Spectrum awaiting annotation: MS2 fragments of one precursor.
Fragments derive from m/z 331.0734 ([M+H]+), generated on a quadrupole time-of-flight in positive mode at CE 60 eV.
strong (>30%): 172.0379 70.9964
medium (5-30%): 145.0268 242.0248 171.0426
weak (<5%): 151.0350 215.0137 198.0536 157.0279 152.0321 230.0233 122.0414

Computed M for [M+H]+: 331.0734 - 1.0073 = 330.0661
Candidate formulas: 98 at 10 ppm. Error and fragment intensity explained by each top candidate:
C9H8F6N6O -0.8 ppm, 100%
C10H19ClN2O6S +2.7 ppm, 100%
C14H13F3N2O2S +3.5 ppm, 100%
Fragment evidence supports C14H13F3N2O2S and C9H8F6N6O equally; accepted formula C14H13F3N2O2S at +3.5 ppm with RDBE 8.
Fragment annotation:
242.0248 C11H7F3NS+, loss of C3H7NO2
145.0268 C7H4F3+, loss of C7H10N2O2S
Substructure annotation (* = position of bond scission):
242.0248 *Cc1csc(-c2ccc(C(F)(F)F)cc2)n1
145.0268 *c1ccc(C(F)(F)F)cc1
Spectrum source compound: COCC(=O)NCc1csc(-c2ccc(C(F)(F)F)cc2)n1, C14H13F3N2O2S.
